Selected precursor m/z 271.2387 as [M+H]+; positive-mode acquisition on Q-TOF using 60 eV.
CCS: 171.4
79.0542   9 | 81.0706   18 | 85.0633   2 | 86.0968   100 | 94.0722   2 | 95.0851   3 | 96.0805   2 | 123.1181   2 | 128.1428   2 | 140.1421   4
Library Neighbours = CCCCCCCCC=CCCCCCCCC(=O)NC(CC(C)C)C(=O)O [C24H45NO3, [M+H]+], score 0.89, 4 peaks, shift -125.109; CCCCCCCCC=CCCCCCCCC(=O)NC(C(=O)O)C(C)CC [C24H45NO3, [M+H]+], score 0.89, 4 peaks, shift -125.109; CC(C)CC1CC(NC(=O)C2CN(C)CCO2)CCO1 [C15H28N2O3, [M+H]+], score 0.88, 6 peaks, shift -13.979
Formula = C15H30N2O2
Rdbe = 2
Smiles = CC(C)N(C)CC(=O)NCC1CCOC1C(C)(C)C
